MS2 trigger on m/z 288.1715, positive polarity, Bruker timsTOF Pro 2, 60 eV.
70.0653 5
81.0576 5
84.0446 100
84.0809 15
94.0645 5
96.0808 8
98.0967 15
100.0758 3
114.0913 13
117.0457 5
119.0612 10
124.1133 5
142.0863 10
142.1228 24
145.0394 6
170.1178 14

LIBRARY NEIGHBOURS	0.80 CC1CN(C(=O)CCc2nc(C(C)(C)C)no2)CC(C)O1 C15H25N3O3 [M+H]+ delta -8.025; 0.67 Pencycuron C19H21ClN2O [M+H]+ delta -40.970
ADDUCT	[M+H]+
FORMULA	C16H21N3O2
FRAGMENTS	170.1178 C9H16NO2+, 142.1228 C8H16NO+, 98.0967 C6H12N+, 84.0809 C5H10N+, 84.0446 C4H6NO+
SMILES	CC1CN(C(=O)CCn2cnc3ccccc32)CC(C)O1
